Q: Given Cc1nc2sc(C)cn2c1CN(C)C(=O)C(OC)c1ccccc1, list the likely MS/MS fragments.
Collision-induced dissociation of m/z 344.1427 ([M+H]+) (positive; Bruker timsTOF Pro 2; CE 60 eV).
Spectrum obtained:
M/Z	Int.	assignment
77.039	81	C6H5+
91.054	121	C7H7+
121.065	194	C8H9O+
124.022	71
125.030	50
139.033	54	C6H7N2S+
151.033	442	C7H7N2S+
153.049	154	C7H9N2S+
165.049	1000	C8H9N2S+
166.056	614	C8H10N2S+
180.060	57	C8H10N3S+
194.075	192	C9H12N3S+
